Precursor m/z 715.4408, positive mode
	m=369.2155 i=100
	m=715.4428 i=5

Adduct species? [2M+Na]+. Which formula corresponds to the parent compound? C20H30N2O3. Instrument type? Bruker timsTOF Pro 2. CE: 20 eV. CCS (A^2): 275.3.
